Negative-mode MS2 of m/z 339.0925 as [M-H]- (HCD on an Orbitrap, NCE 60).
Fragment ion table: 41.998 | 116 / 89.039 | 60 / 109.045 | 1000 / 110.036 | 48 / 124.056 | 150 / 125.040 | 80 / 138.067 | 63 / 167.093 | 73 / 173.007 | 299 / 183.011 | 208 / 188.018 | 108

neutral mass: 340.1005
formula: C14H17FN4O3S
diagnostic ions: 41.998 = cyanate
smiles: Cc1cc(F)cc(S(=O)(=O)N2CCCC(c3n[nH]c(=O)[nH]3)C2)c1
